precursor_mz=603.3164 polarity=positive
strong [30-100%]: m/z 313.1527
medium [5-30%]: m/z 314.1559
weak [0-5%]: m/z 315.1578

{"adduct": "[2M+Na]+", "formula": "C16H22N2O3", "fragments": "313.1527 C16H22N2NaO3+", "instrument": "Bruker timsTOF Pro 2", "collision_energy": "40 eV", "ccs": "243.6"}
